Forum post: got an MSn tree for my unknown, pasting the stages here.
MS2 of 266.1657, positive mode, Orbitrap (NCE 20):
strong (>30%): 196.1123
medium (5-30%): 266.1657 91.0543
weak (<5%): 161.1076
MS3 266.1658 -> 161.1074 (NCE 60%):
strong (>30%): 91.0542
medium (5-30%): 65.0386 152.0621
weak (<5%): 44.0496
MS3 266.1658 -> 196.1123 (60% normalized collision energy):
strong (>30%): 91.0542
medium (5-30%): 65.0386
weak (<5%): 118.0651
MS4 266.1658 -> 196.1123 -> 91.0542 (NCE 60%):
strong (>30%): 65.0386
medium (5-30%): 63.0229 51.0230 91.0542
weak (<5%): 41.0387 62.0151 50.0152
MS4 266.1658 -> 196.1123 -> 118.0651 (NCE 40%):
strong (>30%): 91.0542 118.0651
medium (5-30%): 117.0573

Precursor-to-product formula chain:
C17H20N3+ -(C7H7N)-> C10H13N2+
C17H20N3+ -(C3H6N2)-> C14H14N+ -(C7H7N)-> C7H7+
C17H20N3+ -(C3H6N2)-> C14H14N+ -(C6H6)-> C8H8N+
What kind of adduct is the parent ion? [M+H]+
Which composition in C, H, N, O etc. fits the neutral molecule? C17H19N3
SMILES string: c1ccc(CN(CC2=NCCN2)c2ccccc2)cc1
Name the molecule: antazoline
